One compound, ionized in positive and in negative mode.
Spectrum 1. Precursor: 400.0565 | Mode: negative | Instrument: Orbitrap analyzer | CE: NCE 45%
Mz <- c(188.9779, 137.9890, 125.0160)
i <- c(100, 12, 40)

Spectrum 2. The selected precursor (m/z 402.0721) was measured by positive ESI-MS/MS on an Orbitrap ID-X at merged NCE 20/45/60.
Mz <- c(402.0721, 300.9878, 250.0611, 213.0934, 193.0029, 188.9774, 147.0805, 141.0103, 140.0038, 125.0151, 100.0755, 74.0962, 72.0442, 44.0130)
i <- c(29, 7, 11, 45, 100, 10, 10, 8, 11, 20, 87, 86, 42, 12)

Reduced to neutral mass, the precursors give 401.0638 from 400.0565 as [M-H]-; 401.0648 from 402.0721 as [M+H]+.
Anyone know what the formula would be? C16H20ClN3O3S2. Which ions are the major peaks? from the [M-H]- precursor, 188.9779 C7H6ClO2S-, 125.0160 C7H6Cl-. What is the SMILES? CCN(CC)C(=O)Cc1csc(NS(=O)(=O)c2cccc(Cl)c2C)n1.
